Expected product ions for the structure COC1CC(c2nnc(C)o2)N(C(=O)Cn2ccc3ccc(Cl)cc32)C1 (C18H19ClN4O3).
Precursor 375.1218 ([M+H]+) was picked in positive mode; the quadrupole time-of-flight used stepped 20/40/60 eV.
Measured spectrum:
Big peaks [30-100%]: 164.0271 [C9H7ClN+]
Mid-size peaks [5-30%]: 128.0503 [C9H6N+], 196.1088 [C9H14N3O2+], 263.0953 [C14H16ClN2O+], 291.0900 [C15H16ClN2O2+], 375.1229 [C18H20ClN4O3+]
Small peaks [0-5%]: 80.0497 [C5H6N+], 101.0392 [C8H5+], 155.0822 [C7H11N2O2+]
Ion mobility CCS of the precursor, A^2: 179.3
